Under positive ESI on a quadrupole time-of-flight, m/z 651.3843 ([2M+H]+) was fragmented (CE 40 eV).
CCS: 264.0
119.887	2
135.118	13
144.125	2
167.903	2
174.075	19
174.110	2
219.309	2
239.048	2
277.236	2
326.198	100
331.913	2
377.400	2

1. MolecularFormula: C17H27NO5
2. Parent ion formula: C34H55N2O10+
3. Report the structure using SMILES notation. O=C(NC1CCOC2(CCCCC2)C1)C1=CC(O)C(O)C(O)C1
